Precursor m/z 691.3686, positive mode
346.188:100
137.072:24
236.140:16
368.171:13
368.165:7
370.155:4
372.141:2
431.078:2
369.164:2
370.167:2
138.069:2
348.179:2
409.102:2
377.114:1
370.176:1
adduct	[2M+H]+
formula	C17H23N5O3
fragments	346.188 C17H24N5O3+, 236.140 C12H18N3O2+, 137.072 C7H9N2O+
smiles	CC1OCCN(C(=O)c2cn(C(C)C)cn2)C1c1nc(C2CC2)no1
instrument	Bruker timsTOF Pro 2
collision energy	40 eV
ccs	260.5
